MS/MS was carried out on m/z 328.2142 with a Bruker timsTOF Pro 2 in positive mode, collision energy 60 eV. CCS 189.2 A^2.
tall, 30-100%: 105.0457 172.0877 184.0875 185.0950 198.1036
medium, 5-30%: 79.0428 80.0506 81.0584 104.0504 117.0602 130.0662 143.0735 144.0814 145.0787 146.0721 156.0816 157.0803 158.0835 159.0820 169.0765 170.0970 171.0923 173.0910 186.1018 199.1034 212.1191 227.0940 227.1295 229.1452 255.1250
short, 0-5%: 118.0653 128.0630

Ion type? [M+H]+
Mass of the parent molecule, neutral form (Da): 327.2059
Can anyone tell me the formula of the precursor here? C18H26N5O+
Give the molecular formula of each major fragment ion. 184.0875 C11H10N3+, 172.0877 C10H10N3+, 105.0457 C6H5N2+
Calculated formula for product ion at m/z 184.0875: C11H10N3+
How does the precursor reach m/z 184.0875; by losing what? C7H16N2O
Formula: C18H25N5O
Rings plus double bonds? 9
Functional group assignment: urea; pyridine; piperidine; pyrazole
Molecular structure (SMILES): CC(C)N(C)C(=O)N1CCC(c2cc(-c3ccncc3)[nH]n2)CC1
Title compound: N-methyl-N-(propan-2-yl)-4-[5-(pyridin-4-yl)-1H-pyrazol-3-yl]piperidine-1-carboxamide
